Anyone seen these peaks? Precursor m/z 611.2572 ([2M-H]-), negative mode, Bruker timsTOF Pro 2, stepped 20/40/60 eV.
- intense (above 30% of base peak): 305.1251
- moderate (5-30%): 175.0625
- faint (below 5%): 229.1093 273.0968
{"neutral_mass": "306.1328", "formula": "C14H18N4O4", "fragments": "305.1251 C14H17N4O4-, 175.0625 C8H7N4O-", "groups": "carboxylic acid, amide, methoxy, benzene ring", "smiles": "COCC(C)(CC(=O)O)NC(=O)c1ccc2c(c1)nnn2C"}
